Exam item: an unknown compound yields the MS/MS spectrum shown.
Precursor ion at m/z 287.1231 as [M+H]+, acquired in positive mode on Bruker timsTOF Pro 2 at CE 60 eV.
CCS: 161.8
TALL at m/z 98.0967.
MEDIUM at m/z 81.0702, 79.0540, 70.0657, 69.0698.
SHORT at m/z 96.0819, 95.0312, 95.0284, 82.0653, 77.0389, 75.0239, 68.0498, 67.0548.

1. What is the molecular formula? C13H19FN2O2S
2. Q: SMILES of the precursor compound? CN(C1CCCNCC1)S(=O)(=O)c1cccc(F)c1
